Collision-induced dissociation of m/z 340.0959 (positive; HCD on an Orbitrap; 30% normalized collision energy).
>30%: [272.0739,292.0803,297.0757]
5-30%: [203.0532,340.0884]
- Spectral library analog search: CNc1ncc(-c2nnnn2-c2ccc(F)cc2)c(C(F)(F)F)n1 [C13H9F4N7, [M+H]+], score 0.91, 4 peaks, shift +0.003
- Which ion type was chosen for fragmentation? [M+H]+
- Neutral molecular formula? C17H14ClN5O
- Which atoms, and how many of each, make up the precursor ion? C17H15ClN5O+
- Identify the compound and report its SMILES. CC1Cc2ccccc2N1C(=O)c1nnn(-c2ccc(Cl)cc2)n1
